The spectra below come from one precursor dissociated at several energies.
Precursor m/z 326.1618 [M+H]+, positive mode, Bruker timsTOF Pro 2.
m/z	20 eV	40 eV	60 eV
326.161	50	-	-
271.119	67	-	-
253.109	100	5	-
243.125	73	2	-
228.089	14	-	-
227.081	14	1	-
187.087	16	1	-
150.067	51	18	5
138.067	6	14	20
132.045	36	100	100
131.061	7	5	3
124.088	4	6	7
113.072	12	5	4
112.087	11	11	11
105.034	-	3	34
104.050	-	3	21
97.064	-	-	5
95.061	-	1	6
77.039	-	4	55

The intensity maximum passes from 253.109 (C14H13N4O+) at low energy to 132.045 (C8H6NO+) at high energy.
1. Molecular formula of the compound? C17H19N5O2
2. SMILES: C#CCNC(=O)c1ccccc1NCC(=O)Nc1cc(C)nn1C
